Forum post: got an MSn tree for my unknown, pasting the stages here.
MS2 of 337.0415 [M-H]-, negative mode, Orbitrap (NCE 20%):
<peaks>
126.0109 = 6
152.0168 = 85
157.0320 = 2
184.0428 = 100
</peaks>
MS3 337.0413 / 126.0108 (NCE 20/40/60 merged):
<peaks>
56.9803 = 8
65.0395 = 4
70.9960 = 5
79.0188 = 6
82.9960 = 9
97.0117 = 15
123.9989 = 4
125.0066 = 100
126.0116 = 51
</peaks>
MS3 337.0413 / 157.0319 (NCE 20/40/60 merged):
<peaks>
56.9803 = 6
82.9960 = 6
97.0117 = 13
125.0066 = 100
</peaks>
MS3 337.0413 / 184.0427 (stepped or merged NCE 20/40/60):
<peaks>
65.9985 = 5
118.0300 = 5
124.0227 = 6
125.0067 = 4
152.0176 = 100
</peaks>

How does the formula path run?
C15H14ClN2O3S-, minus C9H9NO3S gives C6H5ClN-
C15H14ClN2O3S-, minus C8H5ClN2O gives C7H9O2S-
C15H14ClN2O3S-, minus C7H4ClNO gives C8H10NO2S-
1. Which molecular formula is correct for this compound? C15H15ClN2O3S
2. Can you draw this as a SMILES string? COC(=O)c1c(NC(=O)Nc2cccc(Cl)c2)sc(C)c1C
